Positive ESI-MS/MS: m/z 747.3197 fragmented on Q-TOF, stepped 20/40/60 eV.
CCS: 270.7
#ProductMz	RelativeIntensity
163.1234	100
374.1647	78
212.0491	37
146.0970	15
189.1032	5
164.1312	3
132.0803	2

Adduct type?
[2M+H]+
Monoisotopic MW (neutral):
373.1572
Deduce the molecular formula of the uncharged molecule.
C18H23N5O2S
Which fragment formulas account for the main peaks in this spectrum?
374.1647 C18H24N5O2S+, 212.0491 C8H10N3O2S+, 189.1032 C11H13N2O+, 163.1234 C10H15N2+, 146.0970 C10H12N+
Key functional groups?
aniline nitrogen; urea; benzene ring
Structure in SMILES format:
CN1CCN(C(=O)Nc2nnc(C3CCOCC3)s2)Cc2ccccc21
